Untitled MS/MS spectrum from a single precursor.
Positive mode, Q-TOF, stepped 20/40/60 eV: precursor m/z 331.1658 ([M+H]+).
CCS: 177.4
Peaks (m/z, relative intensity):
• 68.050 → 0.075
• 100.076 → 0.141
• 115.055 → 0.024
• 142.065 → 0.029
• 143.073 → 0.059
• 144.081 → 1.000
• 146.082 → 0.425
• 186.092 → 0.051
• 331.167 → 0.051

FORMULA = C18H22N2O4
SMILES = COC1CC(C(=O)O)N(C(=O)CCc2c[nH]c3c(C)cccc23)C1
